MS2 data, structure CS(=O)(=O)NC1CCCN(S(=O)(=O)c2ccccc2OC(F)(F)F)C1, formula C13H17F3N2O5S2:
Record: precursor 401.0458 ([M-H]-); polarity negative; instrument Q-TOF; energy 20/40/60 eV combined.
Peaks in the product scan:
84.9912:100[CF3O-] 401.0460:64[C13H16F3N2O5S2-] 93.9976:22[CH4NO2S-] 239.9952:10[C7H5F3NO3S-] 78.9740:7[HNO2S-] 224.9840:5[C7H4F3O3S-] 77.9659:3[NO2S-]
CCS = 176.7
